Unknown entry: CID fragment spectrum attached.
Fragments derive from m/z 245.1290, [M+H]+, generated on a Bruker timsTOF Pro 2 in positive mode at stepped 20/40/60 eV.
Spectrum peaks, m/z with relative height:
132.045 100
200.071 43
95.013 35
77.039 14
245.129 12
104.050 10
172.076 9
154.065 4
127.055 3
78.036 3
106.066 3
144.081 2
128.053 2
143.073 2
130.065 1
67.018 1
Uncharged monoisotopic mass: 244.1212
Base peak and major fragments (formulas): 200.071 C12H10NO2+, 132.045 C8H6NO+, 104.050 C7H6N+, 95.013 C5H3O2+, 77.039 C6H5+
Are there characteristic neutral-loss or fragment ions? 77.039 = phenyl
Best-fit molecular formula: C14H16N2O2
Anyone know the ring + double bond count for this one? 8
In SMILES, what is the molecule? CN(C)Cc1ccccc1NC(=O)c1ccoc1
